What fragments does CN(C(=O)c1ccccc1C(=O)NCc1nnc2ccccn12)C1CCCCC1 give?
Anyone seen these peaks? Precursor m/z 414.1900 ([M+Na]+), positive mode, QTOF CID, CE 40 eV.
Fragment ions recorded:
132.0561 485 C7H6N3+
139.0571 33
166.0688 44
237.1083 56
295.1402 39 C16H20N2NaO2+
301.0693 999 C15H10N4NaO2+
332.1123 21 C16H15N5NaO2+
414.1904 512 C22H25N5NaO2+
Collision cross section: 199.0
